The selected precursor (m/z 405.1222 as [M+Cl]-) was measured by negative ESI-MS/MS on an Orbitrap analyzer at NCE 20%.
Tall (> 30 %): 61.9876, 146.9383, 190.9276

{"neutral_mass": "370.1529", "formula": "C20H22N2O5", "precursor_ion": "C20H22ClN2O5-", "groups": "amide, lactam, methoxy, benzene ring", "smiles": "COc1cc(OC)cc(C(=O)Nc2ccc(N3CCCC3=O)c(OC)c2)c1"}
